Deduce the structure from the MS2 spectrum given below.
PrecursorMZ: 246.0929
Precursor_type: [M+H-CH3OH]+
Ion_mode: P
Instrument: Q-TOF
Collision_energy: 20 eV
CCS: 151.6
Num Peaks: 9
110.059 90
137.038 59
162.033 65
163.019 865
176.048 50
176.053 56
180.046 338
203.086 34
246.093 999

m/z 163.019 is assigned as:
C9H4FO2+
Deduce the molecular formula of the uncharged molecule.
C15H16FNO3
Detected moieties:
amide; methoxy; benzene ring; furan; aryl fluoride
Resolved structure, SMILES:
COCC(NC(=O)c1cc2cc(F)ccc2o1)C1CC1
